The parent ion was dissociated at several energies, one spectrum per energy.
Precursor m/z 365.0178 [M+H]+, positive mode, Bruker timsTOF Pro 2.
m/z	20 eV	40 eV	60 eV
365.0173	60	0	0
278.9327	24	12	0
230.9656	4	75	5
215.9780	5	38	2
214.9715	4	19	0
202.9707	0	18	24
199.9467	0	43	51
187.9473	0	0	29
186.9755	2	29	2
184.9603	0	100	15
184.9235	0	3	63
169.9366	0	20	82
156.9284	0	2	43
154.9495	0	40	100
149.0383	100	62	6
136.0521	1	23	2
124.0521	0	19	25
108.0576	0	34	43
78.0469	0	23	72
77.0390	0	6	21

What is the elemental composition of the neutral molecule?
C12H17BrN2O4S
Which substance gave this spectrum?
(3S)-1-(5-bromo-2,4-dimethoxybenzenesulfonyl)pyrrolidin-3-amine
Which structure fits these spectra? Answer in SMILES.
COc1cc(OC)c(S(=O)(=O)N2CCC(N)C2)cc1Br
